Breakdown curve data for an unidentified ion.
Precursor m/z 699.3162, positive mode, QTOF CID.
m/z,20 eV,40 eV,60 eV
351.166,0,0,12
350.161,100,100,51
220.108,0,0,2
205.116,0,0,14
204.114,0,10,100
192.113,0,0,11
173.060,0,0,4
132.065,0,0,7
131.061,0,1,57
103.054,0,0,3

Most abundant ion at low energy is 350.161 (C19H20N5O2+); at high energy it is 204.114 (C11H14N3O+).
Determine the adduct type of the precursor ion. [2M+H]+
Major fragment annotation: 350.161 C19H20N5O2+; 204.114 C11H14N3O+; 192.113 C10H14N3O+; 131.061 C8H7N2+
Formula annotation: C19H19N5O2
Suggested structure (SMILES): c12ccccc1cnn2CC(=O)Nc1cccc(N2CCCNC2=O)c1
